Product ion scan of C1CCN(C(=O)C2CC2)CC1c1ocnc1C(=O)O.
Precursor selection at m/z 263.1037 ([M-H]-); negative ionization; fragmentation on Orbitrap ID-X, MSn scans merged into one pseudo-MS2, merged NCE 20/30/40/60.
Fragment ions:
{"peak_list": [[40.019,0.03,"C2H2N-"],[41.998,0.06,"CNO-"],[52.019,0.16,"C3H2N-"],[78.035,0.04,"C5H4N-"],[81.022,0.16,"C4H3NO-"],[84.045,0.08,"C4H6NO-"],[151.088,0.03,"C8H11N2O-"],[191.119,0.09,"C11H15N2O-"],[219.113,1.00,"C12H15N2O2-"],[263.103,0.05,"C13H15N2O4-"]]}
